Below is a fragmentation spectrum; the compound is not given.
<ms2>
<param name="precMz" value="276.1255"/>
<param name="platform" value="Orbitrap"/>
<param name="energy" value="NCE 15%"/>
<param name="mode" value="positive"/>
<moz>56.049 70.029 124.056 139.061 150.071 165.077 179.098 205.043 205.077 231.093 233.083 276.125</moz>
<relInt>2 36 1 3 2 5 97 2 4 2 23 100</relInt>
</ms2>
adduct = [M+H]+
neutral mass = 275.1182
fragments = 233.083 C11H10FN4O+; 205.077 C11H10FN2O+; 179.098 C10H12FN2+; 165.077 C7H9N4O+; 70.029 C3H4NO+
formula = C13H14FN5O
smiles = O=C(c1cn[nH]n1)N1CCN(c2ccc(F)cc2)CC1
name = 1-(4-fluorophenyl)-4-(1H-1,2,3-triazole-4-carbonyl)piperazine
